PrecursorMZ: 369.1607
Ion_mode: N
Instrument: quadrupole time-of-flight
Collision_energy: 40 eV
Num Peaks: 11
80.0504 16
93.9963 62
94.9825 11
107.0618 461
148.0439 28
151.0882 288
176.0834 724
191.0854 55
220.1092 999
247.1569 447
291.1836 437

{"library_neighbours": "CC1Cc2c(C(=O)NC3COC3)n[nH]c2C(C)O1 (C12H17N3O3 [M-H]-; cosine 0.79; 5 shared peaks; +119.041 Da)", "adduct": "[M-H]-", "candidate_formulas": "C16H26N4O4S (+1.4 ppm), C12H25F2N6O3P (-3.8 ppm), C12H26N4O9 (-5.4 ppm), C18H30ClF3S (-7.9 ppm), C19H28ClFN2S (+9.2 ppm); 71 CHNOPSFCl formulas within 10 ppm", "formula": "C16H26N4O4S", "fragments": "291.1836 C15H23N4O2-; 247.1569 C13H19N4O-; 220.1092 C11H14N3O2-; 176.0834 C9H10N3O-; 107.0618 C6H7N2-", "smiles": "CC1Cc2c(C(=O)N3CCN(S(C)(=O)=O)CC3(C)C)n[nH]c2C(C)O1"}
